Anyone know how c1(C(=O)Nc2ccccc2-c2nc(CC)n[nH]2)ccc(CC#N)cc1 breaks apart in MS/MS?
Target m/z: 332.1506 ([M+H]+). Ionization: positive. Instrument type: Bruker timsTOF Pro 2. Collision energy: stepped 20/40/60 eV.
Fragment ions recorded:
```text
332.1514|25 C19H18N5O+
314.1408|23 C19H16N5+
286.1096|3 C17H12N5+
244.0875|3
144.0459|100 C9H6NO+
116.0502|46 C8H6N+
89.0390|15 C7H5+
```
